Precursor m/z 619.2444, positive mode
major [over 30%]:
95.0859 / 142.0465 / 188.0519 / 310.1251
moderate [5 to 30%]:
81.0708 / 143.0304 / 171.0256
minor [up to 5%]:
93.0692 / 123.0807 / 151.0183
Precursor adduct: [2M+H]+
Based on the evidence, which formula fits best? C16H17F2NO3
Interpreted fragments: 310.1251 C16H18F2NO3+; 188.0519 C8H8F2NO2+; 171.0256 C8H5F2O2+; 142.0465 C7H6F2N+; 95.0859 C7H11+
Determine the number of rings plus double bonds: 8
Translate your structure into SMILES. O=C(CC1=CCCCC1)NC(C(=O)O)c1cc(F)ccc1F
Instrument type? Bruker timsTOF Pro 2
CE: stepped 20/40/60 eV
CCS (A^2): 232.8
